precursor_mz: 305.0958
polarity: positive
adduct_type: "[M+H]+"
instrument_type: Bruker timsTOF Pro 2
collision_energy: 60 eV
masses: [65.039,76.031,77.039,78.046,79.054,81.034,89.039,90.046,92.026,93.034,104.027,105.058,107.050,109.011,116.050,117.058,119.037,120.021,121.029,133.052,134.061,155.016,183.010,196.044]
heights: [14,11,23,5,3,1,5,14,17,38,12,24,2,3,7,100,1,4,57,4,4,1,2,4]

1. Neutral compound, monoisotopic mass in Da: 304.0882
2. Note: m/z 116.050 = C8H6N+
3. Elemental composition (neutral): C15H16N2O3S
4. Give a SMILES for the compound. Cc1cccc(N(C)C(=O)c2ccc(S(C)(=O)=O)cc2)n1
